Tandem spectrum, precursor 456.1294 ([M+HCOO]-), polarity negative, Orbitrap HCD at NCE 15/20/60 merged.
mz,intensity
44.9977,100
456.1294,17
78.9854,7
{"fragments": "78.9854 CH3O2S-", "formula": "C17H24F3NO5S", "groups": "alcohol, sulfonamide, benzene ring, trifluoromethyl", "smiles": "CN(C1c2cc(OCCCC(F)(F)F)ccc2OC(C)(C)C1O)S(C)(=O)=O"}
